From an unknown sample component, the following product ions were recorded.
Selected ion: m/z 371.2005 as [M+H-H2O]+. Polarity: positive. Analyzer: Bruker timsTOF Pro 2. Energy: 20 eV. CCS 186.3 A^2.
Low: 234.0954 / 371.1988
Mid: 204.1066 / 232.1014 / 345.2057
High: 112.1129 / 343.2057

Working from [M+H-H2O]+: M = 371.2005 + 17.0033 = 388.2038 Da.
Elemental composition C18H32N2O5S (+1.5 ppm, RDBE 4), picked from 77 formulas within 10 ppm.
Subformula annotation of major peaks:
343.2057 C17H31N2O3S+, loss of carbon monoxide (CO)
232.1014 C10H18NO3S+, loss of C8H13NO
204.1066 C9H18NO2S+, loss of C9H13NO2
112.1129 C7H14N+, loss of C11H17NO4S
Portions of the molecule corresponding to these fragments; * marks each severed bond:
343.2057 *C1(NC(=O)C2CCN(S(=O)(=O)CCCC)CC2)CCC(C)CC1
232.1014 *C(=O)C1CCN(S(=O)(=O)CCCC)CC1
204.1066 *C1CCN(S(=O)(=O)CCCC)CC1
112.1129 *NC1(*)CCC(C)CC1
Compound: CCCCS(=O)(=O)N1CCC(C(=O)NC2(C(=O)O)CCC(C)CC2)CC1; Formula: C18H32N2O5S
